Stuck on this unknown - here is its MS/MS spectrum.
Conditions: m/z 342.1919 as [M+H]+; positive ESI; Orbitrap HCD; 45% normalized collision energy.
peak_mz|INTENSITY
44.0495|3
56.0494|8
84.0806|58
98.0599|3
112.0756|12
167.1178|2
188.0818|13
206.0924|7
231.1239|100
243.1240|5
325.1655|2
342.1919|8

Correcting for [M+H]+, the parent compound comes out at 342.1919 - 1.0073 = 341.1846 Da.
Entry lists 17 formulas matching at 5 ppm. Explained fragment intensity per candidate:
C18H31NOS2 -0.2 ppm, 90%
C18H23N5O2 -1.6 ppm, 100%
C9H25FN9O2P -1.9 ppm, 100%
C10H25ClFN9O -2.5 ppm, 93%
Equal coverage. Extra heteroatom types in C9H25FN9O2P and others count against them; C18H23N5O2 stands (-1.6 ppm, RDBE 10).
The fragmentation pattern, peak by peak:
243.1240 C13H15N4O+, loss of C5H9NO
231.1239 C12H15N4O+, loss of C6H9NO
188.0818 C10H10N3O+, loss of C8H14N2O
112.0756 C6H10NO+, loss of C12H14N4O
84.0806 C5H10N+, loss of C13H14N4O2; tetrahydropyridinium (piperidine type)
56.0494 C3H6N+, loss of C15H18N4O2
44.0495 C2H6N+, loss of C16H18N4O2
Candidate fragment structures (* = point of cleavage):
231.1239 *N1CCn2c(nnc2-c2ccc(OC)cc2)C1
112.0756 *C(=O)C1CCCNC1
84.0806 *C1CCCNC1
Record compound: 3-[3-(4-METHOXYPHENYL)-5H,6H,7H,8H-[1,2,4]TRIAZOLO[4,3-A]PYRAZINE-7-CARBONYL]PIPERIDINE [C18H23N5O2] COc1ccc(-c2nnc3n2CCN(C(=O)C2CCCNC2)C3)cc1
